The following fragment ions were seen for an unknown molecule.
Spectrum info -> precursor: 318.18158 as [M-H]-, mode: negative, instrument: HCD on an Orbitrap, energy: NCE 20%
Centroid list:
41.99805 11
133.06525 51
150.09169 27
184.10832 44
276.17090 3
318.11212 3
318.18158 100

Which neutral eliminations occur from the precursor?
C2H2O (ketene) to 276.17090
Molecular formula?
C17H25N3O3
SMILES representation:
CC(=O)N1CCC(NC(=O)NC(C)Cc2ccc(O)cc2)CC1
Annotated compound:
1-(1-acetylpiperidin-4-yl)-3-[1-(4-hydroxyphenyl)propan-2-yl]urea
